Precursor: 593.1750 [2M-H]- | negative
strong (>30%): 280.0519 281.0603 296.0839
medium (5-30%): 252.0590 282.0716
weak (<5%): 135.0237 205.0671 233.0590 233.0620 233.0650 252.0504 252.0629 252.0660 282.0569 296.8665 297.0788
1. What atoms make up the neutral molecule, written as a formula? C16H12FN3O2
2. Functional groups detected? methoxy, benzene ring, pyridine, pyrimidine, aryl fluoride
3. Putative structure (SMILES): COc1cc(C=Cc2nc3cnccc3c(=O)[nH]2)ccc1F
4. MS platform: Bruker timsTOF Pro 2
5. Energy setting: 60 eV
6. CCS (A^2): 240.1
